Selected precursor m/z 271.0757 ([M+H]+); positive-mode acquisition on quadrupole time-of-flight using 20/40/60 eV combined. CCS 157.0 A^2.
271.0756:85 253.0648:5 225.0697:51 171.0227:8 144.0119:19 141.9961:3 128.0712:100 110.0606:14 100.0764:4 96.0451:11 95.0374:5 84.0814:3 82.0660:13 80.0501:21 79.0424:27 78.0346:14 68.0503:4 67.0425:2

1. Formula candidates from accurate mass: C11H20ClFS2 (+1.9 ppm), C14H13F3S (-2.2 ppm), C11H14N2O4S (+3.7 ppm), C11H14F4OS (-6.4 ppm); 35 CHNOPSFCl formulas within 10 ppm
2. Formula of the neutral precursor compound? C11H14N2O4S
3. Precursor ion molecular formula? C11H15N2O4S+
4. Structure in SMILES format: O=C(O)C1CCCN(S(=O)(=O)c2cccnc2)C1
